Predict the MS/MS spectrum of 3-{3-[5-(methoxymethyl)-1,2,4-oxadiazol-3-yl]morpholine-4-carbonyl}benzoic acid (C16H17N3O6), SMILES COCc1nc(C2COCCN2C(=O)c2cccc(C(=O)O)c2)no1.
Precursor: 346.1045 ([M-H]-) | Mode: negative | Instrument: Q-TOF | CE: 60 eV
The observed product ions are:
m/z	68.001	77.040	97.004	113.036	116.051	121.031	145.041	188.071
RA	73	24	642	1000	27	31	31	71
assignment	C2N2O-	C6H5-	C3HN2O2-	C4H5N2O2-	C8H6N-	C7H5O2-	-	C11H10NO2-
